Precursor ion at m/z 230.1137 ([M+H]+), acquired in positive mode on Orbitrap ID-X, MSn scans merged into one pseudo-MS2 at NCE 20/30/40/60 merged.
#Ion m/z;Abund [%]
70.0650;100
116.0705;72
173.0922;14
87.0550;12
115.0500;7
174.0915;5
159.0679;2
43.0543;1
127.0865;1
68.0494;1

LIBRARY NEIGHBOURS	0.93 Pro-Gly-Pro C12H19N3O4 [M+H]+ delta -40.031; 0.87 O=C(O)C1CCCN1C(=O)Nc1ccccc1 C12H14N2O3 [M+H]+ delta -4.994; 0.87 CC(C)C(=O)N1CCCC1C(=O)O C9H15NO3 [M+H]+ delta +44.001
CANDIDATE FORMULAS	C9H15N3O4 (+0.7 ppm), C7H17F2N3OS (+1.7 ppm), C6H16FN3O5 (-4.3 ppm)
FORMULA	C9H15N3O4
CLASS	Organic acids and derivatives > Carboxylic acids and derivatives > Amino acids, peptides, and analogues
SMILES	O=C(O)C1CCCN1C(=O)CNC(=O)CN
NAME	H-Gly-Gly-Pro-OH
